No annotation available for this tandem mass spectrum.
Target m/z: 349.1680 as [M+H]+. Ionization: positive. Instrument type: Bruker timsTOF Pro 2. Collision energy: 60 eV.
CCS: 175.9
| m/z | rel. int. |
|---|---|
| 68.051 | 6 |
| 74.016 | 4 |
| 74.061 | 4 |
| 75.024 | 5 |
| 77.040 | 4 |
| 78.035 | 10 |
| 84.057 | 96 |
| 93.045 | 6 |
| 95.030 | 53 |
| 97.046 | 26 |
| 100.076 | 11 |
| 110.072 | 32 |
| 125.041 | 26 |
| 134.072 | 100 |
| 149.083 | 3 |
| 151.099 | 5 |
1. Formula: C17H21FN4O3
2. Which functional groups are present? amide; methoxy; benzene ring; pyrrolidine; aryl fluoride
3. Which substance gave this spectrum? 3-(4-fluorophenoxy)-1-[(2S,4R)-4-methoxy-2-(3-methyl-1H-1,2,4-triazol-5-yl)pyrrolidin-1-yl]propan-1-one
4. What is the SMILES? COC1CC(c2nc(C)n[nH]2)N(C(=O)CCOc2ccc(F)cc2)C1
